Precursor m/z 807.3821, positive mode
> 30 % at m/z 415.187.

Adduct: [2M+Na]+
Formula: C21H24N6O2
Instrument: Bruker timsTOF Pro 2
Collision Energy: 20/40/60 eV combined
